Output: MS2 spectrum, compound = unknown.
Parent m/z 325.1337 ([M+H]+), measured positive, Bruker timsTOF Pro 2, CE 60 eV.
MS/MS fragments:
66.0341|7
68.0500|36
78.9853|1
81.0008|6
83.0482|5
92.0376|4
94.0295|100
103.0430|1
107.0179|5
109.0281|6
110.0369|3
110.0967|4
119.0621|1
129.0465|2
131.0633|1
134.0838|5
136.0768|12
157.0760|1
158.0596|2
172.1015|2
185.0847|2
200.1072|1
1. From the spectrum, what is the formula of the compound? C14H20N4O3S
2. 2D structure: c1cc(NC(=O)c2cccn2C(C)C)nn1CCS(C)(=O)=O
